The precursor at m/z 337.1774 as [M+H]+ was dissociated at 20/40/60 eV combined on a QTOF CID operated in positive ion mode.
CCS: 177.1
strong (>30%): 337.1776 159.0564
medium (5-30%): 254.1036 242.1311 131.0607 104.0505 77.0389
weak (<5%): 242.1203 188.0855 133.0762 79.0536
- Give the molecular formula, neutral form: C18H20N6O
- SMILES: Cc1ccn2cc(C(=O)N3CCC(Nc4cccnn4)CC3)nc2c1
